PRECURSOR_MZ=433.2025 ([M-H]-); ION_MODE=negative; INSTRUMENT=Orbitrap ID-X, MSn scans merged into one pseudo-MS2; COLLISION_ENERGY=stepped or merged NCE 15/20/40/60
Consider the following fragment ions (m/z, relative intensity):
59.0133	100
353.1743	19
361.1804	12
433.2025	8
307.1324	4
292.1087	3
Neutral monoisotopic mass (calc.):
434.2105
Formulas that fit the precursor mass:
C24H31FO6 (-1.6 ppm), C15H30F4N6O2S (+2.5 ppm), C22H39ClO2S2 (+4.1 ppm); 75 CHNOPSFCl formulas within 5 ppm
What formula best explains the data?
C24H31FO6
Assigned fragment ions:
361.1804 C24H25O3-, 353.1743 C22H25O4-, 59.0133 C2H3O2-
Which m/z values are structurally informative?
59.0133 = acetate or sugar cross-ring ion
Report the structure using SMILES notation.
CC(=O)OCC(=O)C1(O)C(C)CC2C3CCC4=CC(=O)C=CC4(C)C3(F)C(O)CC21C
What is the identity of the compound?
Dexamethasone acetate
